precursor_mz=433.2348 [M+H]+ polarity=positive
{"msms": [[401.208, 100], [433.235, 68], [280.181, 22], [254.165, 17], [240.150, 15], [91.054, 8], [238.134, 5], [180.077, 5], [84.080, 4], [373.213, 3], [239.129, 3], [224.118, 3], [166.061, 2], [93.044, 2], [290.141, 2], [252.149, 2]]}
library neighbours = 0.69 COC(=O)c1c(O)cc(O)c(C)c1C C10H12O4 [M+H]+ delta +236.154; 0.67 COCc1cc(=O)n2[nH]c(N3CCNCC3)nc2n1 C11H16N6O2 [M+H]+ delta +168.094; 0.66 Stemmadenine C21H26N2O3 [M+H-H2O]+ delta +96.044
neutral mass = 432.2274
candidate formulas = C19H39F2O4PS (+0.1 ppm), C24H28N6O2 (+0.3 ppm), C18H34Cl2N8 (-1.9 ppm), C23H41ClOS2 (-2.8 ppm); 62 CHNOPSFCl formulas within 5 ppm
formula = C24H28N6O2
precursor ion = C24H29N6O2+
neutral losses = CH4O (methanol) to 401.208
smiles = COC(=O)c1cnc(N2CCN(c3nnc(Cc4ccccc4)c(C)c3C)CC2C)cn1
instrument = Orbitrap ID-X
collision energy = stepped or merged NCE 20/30/60
